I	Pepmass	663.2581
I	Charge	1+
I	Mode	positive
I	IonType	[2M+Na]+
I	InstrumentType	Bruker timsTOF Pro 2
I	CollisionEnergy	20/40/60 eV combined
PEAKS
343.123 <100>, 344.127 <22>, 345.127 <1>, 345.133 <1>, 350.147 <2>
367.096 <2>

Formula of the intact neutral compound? C17H18F2N2O2. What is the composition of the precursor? C34H36F4N4NaO4+.
